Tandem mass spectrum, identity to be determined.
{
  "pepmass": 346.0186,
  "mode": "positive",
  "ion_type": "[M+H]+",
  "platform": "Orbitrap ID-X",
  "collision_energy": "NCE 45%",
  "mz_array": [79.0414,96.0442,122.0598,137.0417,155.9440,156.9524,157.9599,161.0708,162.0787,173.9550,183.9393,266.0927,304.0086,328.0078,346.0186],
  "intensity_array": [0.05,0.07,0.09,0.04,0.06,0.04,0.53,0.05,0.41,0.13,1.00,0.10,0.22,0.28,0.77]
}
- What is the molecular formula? C15H12BrN3O2
- SMILES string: O=C1CCc2cc(NC(=O)c3cncc(Br)c3)ccc2N1
- So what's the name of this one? 5-BROMO-N-(2-OXO-1,2,3,4-TETRAHYDROQUINOLIN-6-YL)PYRIDINE-3-CARBOXAMIDE
